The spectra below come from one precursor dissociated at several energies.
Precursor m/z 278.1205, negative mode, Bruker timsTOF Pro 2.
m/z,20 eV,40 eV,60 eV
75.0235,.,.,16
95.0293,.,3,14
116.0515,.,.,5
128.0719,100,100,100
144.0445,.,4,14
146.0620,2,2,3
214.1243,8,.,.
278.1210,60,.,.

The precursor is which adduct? [M-H]-. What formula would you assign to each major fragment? 144.0445 C9H6NO-; 128.0719 C6H10NO2-; 95.0293 C6H4F-; 75.0235 C6H3-. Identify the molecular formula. C15H18FNO3. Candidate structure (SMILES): O=C(CCc1ccccc1F)NC1(C(=O)O)CCCC1.
